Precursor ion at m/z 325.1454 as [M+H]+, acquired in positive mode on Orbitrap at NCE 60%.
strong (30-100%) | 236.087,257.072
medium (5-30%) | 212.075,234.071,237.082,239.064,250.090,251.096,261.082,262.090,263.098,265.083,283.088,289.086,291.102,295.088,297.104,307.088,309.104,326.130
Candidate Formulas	C14H22F2O6 (-1.0 ppm), C18H17FN4O (-1.6 ppm), C17H21FO5 (+2.5 ppm), C14H26Cl2N2O2 (+3.1 ppm), C12H22ClF5N2 (-3.2 ppm); 21 CHNOPSFCl formulas within 5 ppm
Formula	C18H17FN4O
Fragments	263.098 C17H12FN2+, 262.090 C17H11FN2+, 261.082 C17H10FN2+, 257.072 C17H9N2O+, 250.090 C16H11FN2+, 236.087 C16H11FN+, 234.071 C16H9FN+, 212.075 C13H9FN2+
Smiles	NC(=O)c1cccc2[nH]c(-c3ccc(C4CCCN4)cc3F)nc12
